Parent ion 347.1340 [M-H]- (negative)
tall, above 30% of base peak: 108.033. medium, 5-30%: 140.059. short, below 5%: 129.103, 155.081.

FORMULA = C14H19F3N4O3
GROUPS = amide, urea, pyridine, trifluoromethyl
SMILES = CCCNC(=O)C(C)NC(=O)Nc1ccc(OCC(F)(F)F)nc1
NAME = N-propyl-2-({[6-(2,2,2-trifluoroethoxy)pyridin-3-yl]carbamoyl}amino)propanamide
INSTRUMENT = Bruker timsTOF Pro 2
COLLISION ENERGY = 60 eV
CCS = 183.2
